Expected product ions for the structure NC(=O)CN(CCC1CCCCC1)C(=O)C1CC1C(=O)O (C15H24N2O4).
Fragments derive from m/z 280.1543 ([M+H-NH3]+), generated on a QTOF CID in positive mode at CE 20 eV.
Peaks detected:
strong (>30%): 113.0239 [C5H5O3+] 140.1439 [C9H18N+] 156.0658 [C7H10NO3+] 252.1598 [C14H22NO3+] 280.1549 [C15H22NO4+]
medium (5-30%): 234.1493 [C14H20NO2+] 126.0556 [C6H8NO2+] 109.1007 [C8H13+]
weak (<5%): 144.0667 [C6H10NO3+]
